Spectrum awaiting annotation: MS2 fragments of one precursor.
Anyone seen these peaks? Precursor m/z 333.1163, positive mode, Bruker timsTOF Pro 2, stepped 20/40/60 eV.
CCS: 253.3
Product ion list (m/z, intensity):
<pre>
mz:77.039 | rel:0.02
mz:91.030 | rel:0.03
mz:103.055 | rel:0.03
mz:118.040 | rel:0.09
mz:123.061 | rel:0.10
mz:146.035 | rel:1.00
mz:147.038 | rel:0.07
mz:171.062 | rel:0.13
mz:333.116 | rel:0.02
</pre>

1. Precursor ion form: [M+H]+
2. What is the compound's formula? C16H14F2N4O2
3. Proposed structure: Cc1ccc(OC(F)F)c(CNC(=O)c2cnn3cccnc23)c1
4. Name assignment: N-{[2-(difluoromethoxy)-5-methylphenyl]methyl}pyrazolo[1,5-a]pyrimidine-3-carboxamide
